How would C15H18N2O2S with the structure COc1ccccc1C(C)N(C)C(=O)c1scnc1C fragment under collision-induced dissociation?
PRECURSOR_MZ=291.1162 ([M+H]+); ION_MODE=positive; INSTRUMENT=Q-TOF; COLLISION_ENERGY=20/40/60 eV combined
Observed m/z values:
Major (> 30 %): 291.117 [C15H19N2O2S+], 157.044 [C6H9N2OS+], 135.081 [C9H11O+], 100.022 [C4H6NS+]
Moderate (5–30 %): 126.001 [C5H4NOS+], 105.070 [C8H9+], 77.039 [C6H5+], 73.011
